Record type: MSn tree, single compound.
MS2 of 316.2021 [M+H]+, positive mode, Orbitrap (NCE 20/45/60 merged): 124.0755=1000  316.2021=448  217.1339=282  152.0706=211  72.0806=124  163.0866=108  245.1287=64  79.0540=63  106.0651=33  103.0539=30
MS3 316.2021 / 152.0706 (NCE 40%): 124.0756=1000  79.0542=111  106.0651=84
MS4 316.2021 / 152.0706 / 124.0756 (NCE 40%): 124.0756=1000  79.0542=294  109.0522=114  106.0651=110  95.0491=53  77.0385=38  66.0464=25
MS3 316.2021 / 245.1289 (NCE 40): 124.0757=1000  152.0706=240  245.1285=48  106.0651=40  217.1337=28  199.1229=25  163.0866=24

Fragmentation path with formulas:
C18H26N3O2+, minus C10H16N2 gives C8H10NO2+, minus CO gives C7H10NO+
C18H26N3O2+, minus C4H9N gives C14H17N2O2+
Formula	C18H25N3O2
Smiles	C(C)c1ccnc(C(=O)N2CCC(C(=O)N3CCCC3)CC2)c1
